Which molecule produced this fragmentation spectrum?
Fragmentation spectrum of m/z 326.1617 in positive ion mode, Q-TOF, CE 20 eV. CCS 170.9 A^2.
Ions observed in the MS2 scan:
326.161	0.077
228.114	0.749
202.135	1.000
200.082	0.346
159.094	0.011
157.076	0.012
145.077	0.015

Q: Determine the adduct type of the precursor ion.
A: [M+H]+
Q: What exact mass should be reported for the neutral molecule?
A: 325.1539
Q: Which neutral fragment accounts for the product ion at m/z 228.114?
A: C4H6N2O
Q: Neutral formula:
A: C17H19N5O2
Q: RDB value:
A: 11
Q: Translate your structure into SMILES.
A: N(Cc1ccon1)C(=O)N1CCCN(c2ccccc2C#N)CC1
